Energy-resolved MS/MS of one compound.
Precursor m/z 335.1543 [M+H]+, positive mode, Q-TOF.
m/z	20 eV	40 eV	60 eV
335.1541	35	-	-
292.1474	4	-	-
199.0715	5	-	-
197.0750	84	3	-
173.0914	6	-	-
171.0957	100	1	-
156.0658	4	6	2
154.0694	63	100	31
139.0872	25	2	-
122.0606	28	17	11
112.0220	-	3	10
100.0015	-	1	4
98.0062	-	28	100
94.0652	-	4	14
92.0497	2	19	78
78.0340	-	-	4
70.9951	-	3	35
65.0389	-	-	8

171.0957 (C8H15N2S+) dominates at low energy and 98.0062 (C4H4NS+) at high energy.
Formula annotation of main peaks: 197.0750 C9H13N2OS+, 171.0957 C8H15N2S+, 154.0694 C8H12NS+, 139.0872 C7H11N2O+, 122.0606 C7H8NO+, 98.0062 C4H4NS+, 94.0652 C6H8N+, 92.0497 C6H6N+. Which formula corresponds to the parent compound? C16H22N4O2S. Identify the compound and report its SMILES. COc1ncccc1CNC(=O)NCc1csc(C(C)(C)C)n1. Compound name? 3-[(2-tert-butyl-1,3-thiazol-4-yl)methyl]-1-[(2-methoxypyridin-3-yl)methyl]urea.
